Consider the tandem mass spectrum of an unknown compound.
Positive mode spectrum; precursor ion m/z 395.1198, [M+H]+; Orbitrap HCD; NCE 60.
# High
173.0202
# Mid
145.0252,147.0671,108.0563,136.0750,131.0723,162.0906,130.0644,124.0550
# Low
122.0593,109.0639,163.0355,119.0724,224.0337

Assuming [M+H]+, what neutral mass results? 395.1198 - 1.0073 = 394.1125 Da.
Of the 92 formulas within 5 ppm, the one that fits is C19H17F3N2O4 (-3.9 ppm, RDBE 11).
Going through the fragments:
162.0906 C10H12NO+, loss of C9H6F3NO3
147.0671 C9H9NO+, loss of C10H9F3NO3
145.0252 C7H4F3+, loss of C12H14N2O4
136.0750 C8H10NO+, loss of C11H8F3NO3
131.0723 C9H9N+, loss of C10H9F3NO4
130.0644 C9H8N+, loss of C10H10F3NO4
108.0563 C7H8O+, loss of C12H10F3N2O3
Cleavage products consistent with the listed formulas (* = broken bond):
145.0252 *c1cccc(C(F)(F)F)c1
136.0750 *CN(*)c1ccc(OC)cc1
108.0563 *c1ccc(OC)cc1
The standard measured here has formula C19H17F3N2O4 and structure COc1ccc(N2CC(CNC(=O)c3cccc(C(F)(F)F)c3)OC2=O)cc1.
